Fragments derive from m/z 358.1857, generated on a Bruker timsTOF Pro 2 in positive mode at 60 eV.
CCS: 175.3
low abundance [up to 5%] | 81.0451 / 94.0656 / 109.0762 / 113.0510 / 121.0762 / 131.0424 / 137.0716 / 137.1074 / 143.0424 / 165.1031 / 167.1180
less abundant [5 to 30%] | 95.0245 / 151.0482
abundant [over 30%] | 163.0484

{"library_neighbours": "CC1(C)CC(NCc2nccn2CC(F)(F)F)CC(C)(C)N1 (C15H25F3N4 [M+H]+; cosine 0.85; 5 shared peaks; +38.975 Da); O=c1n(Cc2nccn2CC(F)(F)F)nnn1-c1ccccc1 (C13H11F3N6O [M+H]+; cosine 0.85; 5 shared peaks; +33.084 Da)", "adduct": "[M+H]+", "formula": "C16H22F3N5O", "fragments": "163.0484 C6H6F3N2+; 151.0482 C5H6F3N2+; 121.0762 C7H9N2+; 109.0762 C6H9N2+; 95.0245 C4H3N2O+", "smiles": "C(NCc1nccn1CC(F)(F)F)C1CCOC1c1ccnn1CC"}
